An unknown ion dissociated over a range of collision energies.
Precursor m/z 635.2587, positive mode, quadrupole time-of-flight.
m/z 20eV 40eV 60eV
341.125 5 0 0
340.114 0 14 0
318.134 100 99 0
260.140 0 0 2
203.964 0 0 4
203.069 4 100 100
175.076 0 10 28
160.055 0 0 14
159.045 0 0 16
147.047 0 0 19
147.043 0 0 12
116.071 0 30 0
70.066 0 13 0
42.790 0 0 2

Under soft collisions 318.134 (C17H20NO5+) leads; under hard collisions 203.069 (C12H11O3+) leads.
Which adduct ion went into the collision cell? [2M+H]+. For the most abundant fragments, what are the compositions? 318.134 C17H20NO5+, 203.069 C12H11O3+, 175.076 C11H11O2+, 159.045 C10H7O2+, 147.043 C9H7O2+, 116.071 C5H10NO2+, 70.066 C4H8N+. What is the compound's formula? C17H19NO5. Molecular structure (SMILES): O=C(O)C1CCCN1C(=O)C1CC1c1ccc2c(c1)OCCO2.
